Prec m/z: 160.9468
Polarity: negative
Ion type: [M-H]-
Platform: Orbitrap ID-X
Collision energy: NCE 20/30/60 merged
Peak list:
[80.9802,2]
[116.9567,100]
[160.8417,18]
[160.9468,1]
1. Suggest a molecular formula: C5H3ClO2S
2. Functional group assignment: carboxylic acid; thiophene; aryl chloride
3. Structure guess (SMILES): O=C(O)c1cc(Cl)cs1
